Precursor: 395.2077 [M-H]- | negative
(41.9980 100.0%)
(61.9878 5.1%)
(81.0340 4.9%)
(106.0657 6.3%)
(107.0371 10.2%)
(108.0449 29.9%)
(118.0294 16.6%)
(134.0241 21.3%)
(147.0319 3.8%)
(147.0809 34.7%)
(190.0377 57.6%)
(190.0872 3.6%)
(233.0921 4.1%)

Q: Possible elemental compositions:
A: C22H28N4O3 (-2.9 ppm), C10H25F5N10O (+4.2 ppm), C19H37FO3S2 (-4.6 ppm); 35 CHNOPSFCl formulas within 5 ppm
Q: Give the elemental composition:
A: C22H28N4O3
Q: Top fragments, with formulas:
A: 190.0377 C9H6N2O3-; 134.0241 C7H4NO2-; 118.0294 C7H4NO-; 108.0449 C6H6NO-; 41.9980 CNO-
Q: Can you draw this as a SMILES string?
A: CC(C)C(NC(=O)N1CCN(c2ccccc2)CC1)C(=O)Nc1ccc(O)cc1
Q: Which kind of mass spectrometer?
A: Orbitrap ID-X
Q: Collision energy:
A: 60% (normalized)
